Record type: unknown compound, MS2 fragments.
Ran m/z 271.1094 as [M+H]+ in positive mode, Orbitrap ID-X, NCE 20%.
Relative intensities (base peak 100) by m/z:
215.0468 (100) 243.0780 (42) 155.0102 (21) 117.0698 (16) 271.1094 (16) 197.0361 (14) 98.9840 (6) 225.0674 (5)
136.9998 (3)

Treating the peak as [M+H]+ leaves a neutral of 271.1094 - 1.0073 = 270.1021 Da.
formula_candidates=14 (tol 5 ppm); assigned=C13H19O4P; error=+0.1 ppm; rdbe=5
Sub-formulas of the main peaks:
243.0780 C11H16O4P+, loss of ethylene (C2H4)
225.0674 C11H14O3P+, loss of ethanol (C2H6O)
215.0468 C9H12O4P+, loss of C4H8
197.0361 C9H10O3P+, loss of C4H10O
117.0698 C9H9+, loss of C4H11O4P
Identified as CCOP(=O)(OCC)C(C)C(=O)c1ccccc1 (molecular formula C13H19O4P).
